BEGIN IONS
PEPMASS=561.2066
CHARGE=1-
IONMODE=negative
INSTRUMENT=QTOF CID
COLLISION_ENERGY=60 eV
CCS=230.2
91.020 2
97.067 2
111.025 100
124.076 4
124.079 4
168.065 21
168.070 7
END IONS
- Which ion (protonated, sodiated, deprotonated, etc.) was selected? [2M-H]-
- Formula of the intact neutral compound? C14H16FNO4
- What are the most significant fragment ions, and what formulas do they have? 168.065 C8H10NO3-; 124.076 C7H10NO-; 111.025 C6H4FO-
- Canonical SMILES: CC(CNC(=O)C1CC1C(=O)O)Oc1ccccc1F
